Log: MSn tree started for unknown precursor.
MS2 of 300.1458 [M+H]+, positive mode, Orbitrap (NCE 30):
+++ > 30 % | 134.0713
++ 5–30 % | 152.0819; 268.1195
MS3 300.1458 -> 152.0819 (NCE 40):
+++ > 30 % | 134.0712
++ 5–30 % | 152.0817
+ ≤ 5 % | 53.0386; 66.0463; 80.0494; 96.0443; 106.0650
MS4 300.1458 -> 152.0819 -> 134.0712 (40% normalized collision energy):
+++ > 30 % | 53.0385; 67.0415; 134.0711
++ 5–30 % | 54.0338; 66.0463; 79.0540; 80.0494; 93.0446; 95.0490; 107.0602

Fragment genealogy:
C15H18N5O2+ -(C8H8N2O)-> C7H10N3O+ -(H2O)-> C7H8N3+
Q: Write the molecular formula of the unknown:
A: C15H17N5O2
Q: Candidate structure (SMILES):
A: COCc1nc2n(n1)CC(Nc1nc3ccccc3o1)CC2
